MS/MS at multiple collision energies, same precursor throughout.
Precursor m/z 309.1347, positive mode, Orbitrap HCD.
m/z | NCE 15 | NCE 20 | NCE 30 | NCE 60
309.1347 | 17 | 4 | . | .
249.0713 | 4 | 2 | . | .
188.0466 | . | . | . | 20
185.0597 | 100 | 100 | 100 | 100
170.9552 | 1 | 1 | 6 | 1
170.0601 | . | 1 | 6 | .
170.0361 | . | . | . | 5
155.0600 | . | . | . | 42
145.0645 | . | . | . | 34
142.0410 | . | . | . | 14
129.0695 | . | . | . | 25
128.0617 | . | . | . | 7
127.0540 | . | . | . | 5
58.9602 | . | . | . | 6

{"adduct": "[M+H]+", "fragments": "185.0597 C12H9O2+, 145.0645 C10H9O+, 129.0695 C10H9+", "formula": "C17H16N4O2", "smiles": "C(=O)(c1cc2ccccc2cc1OC)N1CC(n2nccn2)C1"}
